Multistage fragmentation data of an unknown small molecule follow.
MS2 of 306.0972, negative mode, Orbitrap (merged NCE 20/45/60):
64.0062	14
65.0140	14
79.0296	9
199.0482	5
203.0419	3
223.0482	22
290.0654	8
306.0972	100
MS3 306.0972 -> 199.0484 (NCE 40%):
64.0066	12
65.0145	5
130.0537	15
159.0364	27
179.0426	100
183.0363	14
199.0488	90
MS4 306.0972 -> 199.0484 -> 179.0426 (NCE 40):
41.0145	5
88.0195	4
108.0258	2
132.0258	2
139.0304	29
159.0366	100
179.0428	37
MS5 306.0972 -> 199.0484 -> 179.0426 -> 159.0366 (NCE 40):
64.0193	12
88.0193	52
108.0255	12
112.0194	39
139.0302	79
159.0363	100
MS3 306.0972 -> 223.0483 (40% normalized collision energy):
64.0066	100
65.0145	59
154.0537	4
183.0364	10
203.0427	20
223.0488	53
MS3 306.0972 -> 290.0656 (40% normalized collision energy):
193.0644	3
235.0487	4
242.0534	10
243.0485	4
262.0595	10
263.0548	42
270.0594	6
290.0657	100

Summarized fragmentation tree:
C14H11F3N5- -(CH4)-> C13H7F3N5-
adduct: [M-H]-
formula: C14H12F3N5
smiles: Cn1ncc2c(Nc3cccc(CC(F)(F)F)c3)ncnc21
